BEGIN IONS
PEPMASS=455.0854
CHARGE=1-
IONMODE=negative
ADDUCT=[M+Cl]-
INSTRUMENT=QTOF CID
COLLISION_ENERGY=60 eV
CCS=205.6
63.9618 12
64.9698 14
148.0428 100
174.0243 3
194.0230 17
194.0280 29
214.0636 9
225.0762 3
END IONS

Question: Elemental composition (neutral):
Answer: C20H21FN2O5S
Question: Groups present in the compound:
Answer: ester; amide; methoxy; sulfonamide; benzene ring; aryl fluoride
Question: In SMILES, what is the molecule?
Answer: COC(=O)c1cc(NC(=O)c2cccc(S(=O)(=O)NC3CCCC3)c2)ccc1F
Question: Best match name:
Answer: methyl 5-[3-(cyclopentylsulfamoyl)benzamido]-2-fluorobenzoate
